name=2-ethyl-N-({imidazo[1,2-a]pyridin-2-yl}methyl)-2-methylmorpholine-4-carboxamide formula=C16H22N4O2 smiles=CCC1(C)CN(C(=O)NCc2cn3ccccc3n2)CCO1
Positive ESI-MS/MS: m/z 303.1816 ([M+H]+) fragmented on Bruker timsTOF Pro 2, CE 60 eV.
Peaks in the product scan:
peak_mz,INTENSITY,annotation
131.0608,100,C8H7N2+
105.0451,56,
78.0338,13,C5H4N+
70.0285,3,C3H4NO+
Ion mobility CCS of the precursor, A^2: 175.3
